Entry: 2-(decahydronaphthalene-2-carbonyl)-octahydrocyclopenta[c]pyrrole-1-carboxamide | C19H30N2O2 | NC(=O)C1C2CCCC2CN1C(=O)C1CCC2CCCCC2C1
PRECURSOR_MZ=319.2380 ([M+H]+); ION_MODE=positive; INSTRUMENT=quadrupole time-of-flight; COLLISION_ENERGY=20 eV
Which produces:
mz,intensity,formula
81.0707,2,C6H9+
110.0970,89,C7H12N+
137.1335,12,C10H17+
155.1191,5,C8H15N2O+
165.1281,2,C11H17O+
274.2168,100,C18H28NO+
302.2116,79,C19H28NO2+
319.2383,7,C19H31N2O2+
